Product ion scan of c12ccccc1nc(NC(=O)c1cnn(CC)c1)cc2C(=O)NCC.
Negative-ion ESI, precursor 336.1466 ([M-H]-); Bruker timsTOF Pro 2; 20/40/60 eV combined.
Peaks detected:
mass	rel_int	ion
67.031	13	C3H3N2-
95.062	17	C5H7N2-
143.062	87	C9H7N2-
169.041	13	C10H5N2O-
214.100	16	C12H12N3O-
237.079	26	C13H9N4O-
265.110	91	C15H13N4O-
336.147	100	C18H18N5O2-
CCS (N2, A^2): 191.3
